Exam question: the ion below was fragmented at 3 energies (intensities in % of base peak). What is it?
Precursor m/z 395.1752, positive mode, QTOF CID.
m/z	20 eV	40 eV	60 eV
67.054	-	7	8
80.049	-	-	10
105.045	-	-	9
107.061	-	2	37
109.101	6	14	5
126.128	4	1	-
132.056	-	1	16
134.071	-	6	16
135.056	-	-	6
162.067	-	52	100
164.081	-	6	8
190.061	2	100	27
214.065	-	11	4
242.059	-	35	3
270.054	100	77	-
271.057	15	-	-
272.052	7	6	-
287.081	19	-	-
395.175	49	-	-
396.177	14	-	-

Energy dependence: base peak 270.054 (C10H12N3O4S+) at low CE -> 162.067 (C8H8N3O+) at high CE.
How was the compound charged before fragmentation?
[M+H]+
Main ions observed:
287.081 C10H15N4O4S+, 270.054 C10H12N3O4S+, 242.059 C9H12N3O3S+, 190.061 C9H8N3O2+, 162.067 C8H8N3O+, 134.071 C7H8N3+, 132.056 C7H6N3+, 109.101 C8H13+
Give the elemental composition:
C18H26N4O4S
Give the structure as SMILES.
CS(=O)(=O)N1CCc2c(ncn(CC(=O)NCCC3=CCCCC3)c2=O)C1
